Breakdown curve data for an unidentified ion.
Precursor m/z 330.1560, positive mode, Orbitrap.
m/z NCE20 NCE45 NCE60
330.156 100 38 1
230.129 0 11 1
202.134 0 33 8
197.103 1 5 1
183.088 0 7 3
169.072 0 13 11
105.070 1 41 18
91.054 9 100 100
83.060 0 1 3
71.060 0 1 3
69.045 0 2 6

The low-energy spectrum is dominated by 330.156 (C16H20N5O3+), the high-energy spectrum by 91.054 (C7H7+).
The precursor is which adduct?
[M+H]+
Deduce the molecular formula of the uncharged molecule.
C16H19N5O3
What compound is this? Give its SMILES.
COc1nc(OC)nc(N2CCN(Cc3ccccc3)C(=O)C2)n1
